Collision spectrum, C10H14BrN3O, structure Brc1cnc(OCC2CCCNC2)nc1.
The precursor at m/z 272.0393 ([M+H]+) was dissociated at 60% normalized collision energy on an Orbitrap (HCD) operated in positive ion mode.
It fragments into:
41.0384 4 C3H5+
44.0493 77 C2H6N+
55.0540 4 C4H7+
56.0492 7 C3H6N+
69.0695 13 C5H9+
70.0648 7 C4H8N+
81.0695 3 C6H9+
98.0960 100 C6H12N+
